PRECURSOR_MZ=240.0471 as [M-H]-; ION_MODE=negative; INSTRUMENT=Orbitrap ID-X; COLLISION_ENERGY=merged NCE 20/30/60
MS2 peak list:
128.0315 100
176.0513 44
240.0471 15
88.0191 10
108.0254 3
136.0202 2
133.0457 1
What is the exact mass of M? 241.0550. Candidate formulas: C6H10ClF2N5O (+0.8 ppm), C8H16ClNO3S (+1.8 ppm), C8H14Cl2FN3 (-2.1 ppm), C11H9F2NO3 (-2.8 ppm); 11 CHNOPSFCl formulas within 5 ppm. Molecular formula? C11H9F2NO3. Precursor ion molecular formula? C11H8F2NO3-. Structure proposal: O=C(O)C1(C(=O)Nc2c(F)cccc2F)CC1.
